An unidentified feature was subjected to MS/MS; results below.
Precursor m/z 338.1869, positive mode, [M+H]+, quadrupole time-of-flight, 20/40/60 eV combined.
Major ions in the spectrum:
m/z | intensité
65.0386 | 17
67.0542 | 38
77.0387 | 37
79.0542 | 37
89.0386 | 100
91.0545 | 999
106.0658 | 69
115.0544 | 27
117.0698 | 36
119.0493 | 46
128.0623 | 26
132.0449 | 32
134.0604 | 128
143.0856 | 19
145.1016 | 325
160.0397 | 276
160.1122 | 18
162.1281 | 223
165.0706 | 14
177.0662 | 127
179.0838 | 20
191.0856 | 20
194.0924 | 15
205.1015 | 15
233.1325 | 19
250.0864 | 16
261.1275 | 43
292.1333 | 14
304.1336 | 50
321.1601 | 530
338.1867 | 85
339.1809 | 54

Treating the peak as [M+H]+ leaves a neutral of 338.1869 - 1.0073 = 337.1796 Da.
Exam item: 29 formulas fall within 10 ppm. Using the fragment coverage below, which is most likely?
C17H24FN3O3 -1.6 ppm, 78%
C20H23N3O2 +1.8 ppm, 96%
C15H24ClN7 +4.3 ppm, 80%
C13H20FN9O +6.3 ppm, 82%
C17H27N3O2S -8.2 ppm, 78%
Assigned: C20H23N3O2; ppm error +1.8; rings + double bonds 11.
With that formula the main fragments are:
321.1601 C20H21N2O2+, loss of ammonia (H3N)
162.1281 C11H16N+, loss of C9H8N2O2
160.0397 C9H6NO2+, loss of C11H18N2
145.1016 C11H13+, loss of C9H11N3O2
91.0545 C7H7+, loss of C13H17N3O2; benzyl/tropylium
Proposed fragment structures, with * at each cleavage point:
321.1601 *C(=O)c1cccc(CNC(=O)NCC2(c3ccccc3)CCC2)c1
162.1281 *NCC1(c2ccccc2)CCC1
160.0397 *C(=O)NCc1cccc(C(*)=O)c1
145.1016 *CC1(c2ccccc2)CCC1
Annotated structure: 3-[({[(1-phenylcyclobutyl)methyl]carbamoyl}amino)methyl]benzamide (C20H23N3O2), c1ccc(CNC(=O)NCC2(c3ccccc3)CCC2)cc1C(N)=O
